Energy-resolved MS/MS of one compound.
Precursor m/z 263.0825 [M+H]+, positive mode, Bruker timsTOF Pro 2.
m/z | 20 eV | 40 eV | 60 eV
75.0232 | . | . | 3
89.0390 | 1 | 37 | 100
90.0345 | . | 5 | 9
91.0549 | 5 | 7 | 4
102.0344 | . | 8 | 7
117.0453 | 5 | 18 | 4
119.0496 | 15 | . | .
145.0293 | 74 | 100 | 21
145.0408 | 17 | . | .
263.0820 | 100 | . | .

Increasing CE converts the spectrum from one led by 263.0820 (C16H11N2O2+) to one led by 89.0390 (C7H5+).
{"fragments": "145.0408 C8H5N2O+, 145.0293 C9H5O2+, 119.0496 C8H7O+, 117.0453 C7H5N2+, 89.0390 C7H5+", "formula": "C16H10N2O2", "smiles": "N#Cc1cccc(NC(=O)c2cc3ccccc3o2)c1"}
